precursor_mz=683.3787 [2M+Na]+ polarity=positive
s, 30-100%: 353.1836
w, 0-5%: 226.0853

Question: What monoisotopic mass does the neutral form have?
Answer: 330.1943
Question: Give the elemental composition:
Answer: C19H26N2O3
Question: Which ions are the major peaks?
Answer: 353.1836 C19H26N2NaO3+; 226.0853 C14H12NO2+
Question: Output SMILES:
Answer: CC(=O)N(CCc1ccccc1)CC(=O)N1CCOCC12CCC2
Question: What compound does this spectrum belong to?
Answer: N-(2-{8-oxa-5-azaspiro[3.5]nonan-5-yl}-2-oxoethyl)-N-(2-phenylethyl)acetamide
Question: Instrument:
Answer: Bruker timsTOF Pro 2
Question: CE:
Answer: 60 eV
Question: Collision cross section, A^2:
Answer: 262.4
